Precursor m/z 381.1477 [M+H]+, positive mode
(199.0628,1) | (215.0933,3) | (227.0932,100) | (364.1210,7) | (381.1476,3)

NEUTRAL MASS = 380.1397
CANDIDATE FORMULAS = C21H21ClN4O (+0.1 ppm), C10H26ClFN6O4S (-1.2 ppm), C19H17FN6O2 (+1.9 ppm); 116 CHNOPSFCl formulas within 10 ppm
FORMULA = C19H17FN6O2
FRAGMENTS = 364.1210 C19H15FN5O2+, 227.0932 C12H11N4O+
SMILES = CCn1c(=O)c2ccccc2n2c(CNc3ccc(C(N)=O)c(F)c3)nnc12
INSTRUMENT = Bruker timsTOF Pro 2
COLLISION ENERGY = 20 eV
CCS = 193.7
